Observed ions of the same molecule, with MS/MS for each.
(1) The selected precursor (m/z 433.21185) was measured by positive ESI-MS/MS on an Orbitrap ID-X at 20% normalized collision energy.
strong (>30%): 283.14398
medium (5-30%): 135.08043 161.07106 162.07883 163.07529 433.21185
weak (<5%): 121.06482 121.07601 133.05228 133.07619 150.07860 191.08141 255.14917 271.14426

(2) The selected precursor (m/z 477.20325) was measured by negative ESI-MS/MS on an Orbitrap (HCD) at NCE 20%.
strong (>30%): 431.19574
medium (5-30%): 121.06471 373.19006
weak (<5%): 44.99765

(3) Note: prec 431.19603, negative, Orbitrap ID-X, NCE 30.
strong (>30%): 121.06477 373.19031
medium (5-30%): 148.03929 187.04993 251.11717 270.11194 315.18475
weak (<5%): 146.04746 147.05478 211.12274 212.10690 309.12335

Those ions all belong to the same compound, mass 432.2046 from 433.21185 as [M+H]+, 432.2050 from 477.20325 as [M+HCOO]-, 432.2033 from 431.19603 as [M-H]-.
- What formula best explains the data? C26H28N2O4
- MS2 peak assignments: from the [M-H]- precursor, 373.19031 C24H25N2O2-, 251.11717 C16H15N2O-, 187.04993 C10H7N2O2-, 148.03929 C8H6NO2-, 121.06477 C8H9O-
- Annotated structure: Cc1cccc(C)c1OCC(=O)Nc1cccc(NC(=O)COc2c(C)cccc2C)c1
